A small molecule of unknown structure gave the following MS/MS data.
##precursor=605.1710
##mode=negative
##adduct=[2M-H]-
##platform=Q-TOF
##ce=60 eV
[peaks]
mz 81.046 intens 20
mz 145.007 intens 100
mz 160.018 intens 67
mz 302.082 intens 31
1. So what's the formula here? C11H17N3O5S
2. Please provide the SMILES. Cn1nccc1S(=O)(=O)NC(C(=O)O)C1CCOCC1
